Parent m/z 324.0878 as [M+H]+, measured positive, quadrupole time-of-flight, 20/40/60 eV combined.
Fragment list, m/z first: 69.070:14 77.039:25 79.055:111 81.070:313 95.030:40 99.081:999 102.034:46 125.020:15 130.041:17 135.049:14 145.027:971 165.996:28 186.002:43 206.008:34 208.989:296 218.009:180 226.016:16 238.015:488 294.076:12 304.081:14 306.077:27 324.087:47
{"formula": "C13H16F3NO3S", "smiles": "O=S(=O)(NCC1CCOCC1)c1ccccc1C(F)(F)F"}
